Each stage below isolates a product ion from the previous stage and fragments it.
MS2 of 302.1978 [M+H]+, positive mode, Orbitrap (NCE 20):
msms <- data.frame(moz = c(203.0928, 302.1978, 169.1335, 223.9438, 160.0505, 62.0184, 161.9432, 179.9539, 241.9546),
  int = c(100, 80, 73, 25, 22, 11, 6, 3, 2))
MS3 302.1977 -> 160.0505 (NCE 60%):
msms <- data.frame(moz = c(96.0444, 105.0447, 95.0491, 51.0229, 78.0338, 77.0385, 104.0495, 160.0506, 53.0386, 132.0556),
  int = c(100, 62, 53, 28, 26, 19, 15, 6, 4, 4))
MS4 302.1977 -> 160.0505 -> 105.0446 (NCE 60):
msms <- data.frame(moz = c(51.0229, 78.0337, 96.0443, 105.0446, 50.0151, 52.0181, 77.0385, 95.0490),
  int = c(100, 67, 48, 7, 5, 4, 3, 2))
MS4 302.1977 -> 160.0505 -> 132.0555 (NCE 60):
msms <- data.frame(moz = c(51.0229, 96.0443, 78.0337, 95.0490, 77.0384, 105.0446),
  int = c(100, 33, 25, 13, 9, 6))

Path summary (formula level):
C16H24N5O+ -(C8H18N2)-> C8H6N3O+ -(C2HNO)-> C6H5N2+
C16H24N5O+ -(C8H18N2)-> C8H6N3O+ -(CO)-> C7H6N3+
Formula: C16H23N5O
Smiles: CC1CCCN(CCNC(=O)c2c(N)nn3ccccc23)C1
